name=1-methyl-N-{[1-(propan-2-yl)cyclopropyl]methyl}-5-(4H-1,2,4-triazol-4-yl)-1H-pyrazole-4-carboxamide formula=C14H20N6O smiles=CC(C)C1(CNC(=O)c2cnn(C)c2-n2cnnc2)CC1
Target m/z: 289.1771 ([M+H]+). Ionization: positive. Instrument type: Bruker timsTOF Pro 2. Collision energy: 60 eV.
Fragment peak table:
[149.047, 100%]
[134.036, 22%] [C6H4N3O+]
[124.051, 5%] [C5H6N3O+]
[122.035, 3%] [C5H4N3O+]
[94.041, 4%] [C4H4N3+]
[93.045, 4%] [C5H5N2+]
[82.040, 3%]
[79.030, 3%] [C4H3N2+]
CCS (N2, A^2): 176.2
